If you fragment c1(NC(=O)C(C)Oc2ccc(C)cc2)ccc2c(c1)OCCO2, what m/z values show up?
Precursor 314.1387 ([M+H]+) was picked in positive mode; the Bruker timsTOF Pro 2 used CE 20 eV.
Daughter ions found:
206.0817 100 C11H12NO3+
135.0812 89 C9H11O+
152.0713 42 C8H10NO2+
178.0869 28 C10H12NO2+
314.1386 23 C18H20NO4+
163.0761 8 C10H11O2+
161.0599 6 C10H9O2+
151.0634 5 C8H9NO2+
Ion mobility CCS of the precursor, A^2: 179.0
